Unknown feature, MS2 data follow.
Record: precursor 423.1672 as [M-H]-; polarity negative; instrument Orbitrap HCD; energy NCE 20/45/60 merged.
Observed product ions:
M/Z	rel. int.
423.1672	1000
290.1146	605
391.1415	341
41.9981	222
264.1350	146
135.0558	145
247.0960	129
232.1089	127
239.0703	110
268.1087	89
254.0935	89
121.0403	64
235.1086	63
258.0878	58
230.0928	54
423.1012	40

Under [M-H]-, neutral M equals 423.1672 + 1.0073 = 424.1745 Da.
Considering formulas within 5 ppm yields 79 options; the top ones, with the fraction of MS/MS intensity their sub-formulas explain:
C22H24N4O5 -0.5 ppm, 100%
C12H22F2N10O5 +0.5 ppm, 100%
C16H25N8O4P +2.0 ppm, 100%
C15H24N10O3S -2.1 ppm, 100%
Candidate C22H24N4O5 preferred (-0.5 ppm, RDBE 13); candidates such as C12H22F2N10O5 achieve the same coverage only with more heteroatom kinds.
Observed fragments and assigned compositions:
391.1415 C21H19N4O4-, loss of methanol (CH4O)
258.0878 C13H12N3O3-, loss of C9H11NO2
254.0935 C14H12N3O2-, loss of C8H11NO3
41.9981 CNO-, loss of C21H23N3O4; cyanate
Rough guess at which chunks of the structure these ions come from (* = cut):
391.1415 *C(=O)C1CCN(C(=O)c2cn(C)c3c(=O)n(Cc4ccccc4)c(=O)[nH]c23)CC1
254.0935 *c1cn(C)c2c(=O)n(Cc3ccccc3)c(=O)[nH]c12
ID: COC(=O)C1CCN(C(=O)c2cn(C)c3c(=O)n(Cc4ccccc4)c(=O)[nH]c23)CC1  FORMULA: C22H24N4O5
